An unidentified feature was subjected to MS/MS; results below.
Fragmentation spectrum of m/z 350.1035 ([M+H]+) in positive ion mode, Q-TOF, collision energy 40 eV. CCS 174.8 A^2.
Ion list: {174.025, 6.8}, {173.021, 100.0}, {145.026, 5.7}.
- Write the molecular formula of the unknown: C15H18F3NO3S
- What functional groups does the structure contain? amide, sulfone, benzene ring, piperidine, aryl fluoride
- SMILES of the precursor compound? CS(=O)(=O)CC1CCN(C(=O)c2cc(C(F)F)ccc2F)CC1
- Common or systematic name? 1-[5-(difluoromethyl)-2-fluorobenzoyl]-4-(methanesulfonylmethyl)piperidine
